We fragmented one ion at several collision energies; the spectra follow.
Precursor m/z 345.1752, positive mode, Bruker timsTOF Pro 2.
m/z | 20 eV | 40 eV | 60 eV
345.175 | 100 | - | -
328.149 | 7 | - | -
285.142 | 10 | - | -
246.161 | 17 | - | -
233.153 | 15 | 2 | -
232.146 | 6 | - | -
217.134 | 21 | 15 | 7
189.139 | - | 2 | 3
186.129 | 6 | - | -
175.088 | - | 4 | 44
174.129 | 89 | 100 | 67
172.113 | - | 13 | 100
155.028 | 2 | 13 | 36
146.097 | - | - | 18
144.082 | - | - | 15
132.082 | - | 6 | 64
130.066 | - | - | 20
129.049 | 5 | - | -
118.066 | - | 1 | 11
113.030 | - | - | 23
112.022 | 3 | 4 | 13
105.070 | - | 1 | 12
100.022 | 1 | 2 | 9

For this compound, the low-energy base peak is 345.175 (C18H25N4OS+) and the high-energy base peak is 172.113 (C12H14N+).
Adduct: [M+H]+
Formula: C18H24N4OS
Smiles: Cc1ncsc1CNC(=O)NC(C)c1cccc(N2CCCC2)c1
Name: 3-[(4-methyl-1,3-thiazol-5-yl)methyl]-1-{1-[3-(pyrrolidin-1-yl)phenyl]ethyl}urea
